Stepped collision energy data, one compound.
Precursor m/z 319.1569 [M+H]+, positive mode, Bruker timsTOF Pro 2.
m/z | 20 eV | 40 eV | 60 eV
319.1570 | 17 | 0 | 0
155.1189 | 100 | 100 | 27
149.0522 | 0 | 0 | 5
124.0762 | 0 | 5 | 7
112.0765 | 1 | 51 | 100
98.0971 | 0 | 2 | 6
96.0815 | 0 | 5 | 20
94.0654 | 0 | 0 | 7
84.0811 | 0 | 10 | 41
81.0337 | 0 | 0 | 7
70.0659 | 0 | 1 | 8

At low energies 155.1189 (C8H15N2O+) dominates the spectrum; 112.0765 (C6H10NO+) does so at high energies.
{"fragments": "155.1189 C8H15N2O+; 112.0765 C6H10NO+; 96.0815 C6H10N+; 84.0811 C5H10N+", "formula": "C16H19FN4O2", "smiles": "N1(Cc2nc(-c3ccc(F)cc3)no2)CCCC(C(=O)NC)C1"}
